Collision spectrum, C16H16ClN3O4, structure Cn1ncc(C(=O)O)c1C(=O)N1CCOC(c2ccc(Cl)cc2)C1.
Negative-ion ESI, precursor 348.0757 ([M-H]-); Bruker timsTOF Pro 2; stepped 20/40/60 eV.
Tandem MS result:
Ion m/z;Relative;label
81.0468;49;C4H5N2-
125.0358;100;C5H5N2O2-
153.0114;36;C8H6ClO-
348.0772;14;C16H15ClN3O4-
Ion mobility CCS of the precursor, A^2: 179.4
